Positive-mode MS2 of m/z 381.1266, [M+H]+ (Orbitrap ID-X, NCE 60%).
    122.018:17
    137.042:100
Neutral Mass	380.1195
Formula	C21H20N2O3S
Fragments	137.042 C8H9S+, 122.018 C7H6S+
Groups	thioether; benzene ring
Smiles	CSc1ccc(Cn2nc(-c3ccc4c(c3)OCCCO4)ccc2=O)cc1
